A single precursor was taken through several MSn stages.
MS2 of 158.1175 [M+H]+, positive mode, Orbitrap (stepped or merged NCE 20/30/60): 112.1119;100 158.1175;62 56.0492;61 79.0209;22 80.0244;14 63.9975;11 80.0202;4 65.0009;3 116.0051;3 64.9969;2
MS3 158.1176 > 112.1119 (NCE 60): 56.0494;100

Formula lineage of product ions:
C8H16NO2+ -(CH2O2)-> C7H14N+
Formula: C8H15NO2
Smiles: C1(C(=O)O)CC(C)(C)CCN1
